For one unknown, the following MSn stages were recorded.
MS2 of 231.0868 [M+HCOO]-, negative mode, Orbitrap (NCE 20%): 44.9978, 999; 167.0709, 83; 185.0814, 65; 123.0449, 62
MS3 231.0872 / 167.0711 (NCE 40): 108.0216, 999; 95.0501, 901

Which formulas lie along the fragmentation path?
C10H15O6-, minus CH4O3 gives C9H11O3-
Q: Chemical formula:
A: C9H14O4
Q: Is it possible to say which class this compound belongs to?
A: Organoheterocyclic compounds > Dihydrofurans > Furanones
Q: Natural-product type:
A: Polyketides / Linear polyketides / Acetogenins
Q: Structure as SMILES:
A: CC(O)CC1=CC(C(C)O)OC1=O
